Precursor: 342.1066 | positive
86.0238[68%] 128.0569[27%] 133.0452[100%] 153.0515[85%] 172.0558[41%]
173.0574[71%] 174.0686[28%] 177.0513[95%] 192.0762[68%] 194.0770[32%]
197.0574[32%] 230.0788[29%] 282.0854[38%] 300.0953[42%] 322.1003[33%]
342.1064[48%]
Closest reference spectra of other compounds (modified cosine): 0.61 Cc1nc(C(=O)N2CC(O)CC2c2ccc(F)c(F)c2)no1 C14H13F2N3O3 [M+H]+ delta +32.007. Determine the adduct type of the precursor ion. [M+H]+. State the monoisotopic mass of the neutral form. 341.0987. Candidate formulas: C15H14F3N3O3 (+1.8 ppm), C9H15F3N7O2P (+4.8 ppm), C10H20F5N3S2 (-7.5 ppm), C13H13F6N3O (+8.9 ppm); 79 CHNOPSFCl formulas within 10 ppm. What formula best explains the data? C15H14F3N3O3. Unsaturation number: 9. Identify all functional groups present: amide, alcohol, benzene ring, pyrrolidine, trifluoromethyl. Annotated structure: c1(C(F)(F)F)ccccc1C1CC(O)CN1C(=O)c1noc(C)n1. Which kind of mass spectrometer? Bruker timsTOF Pro 2. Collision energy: stepped 20/40/60 eV. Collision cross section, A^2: 168.4.
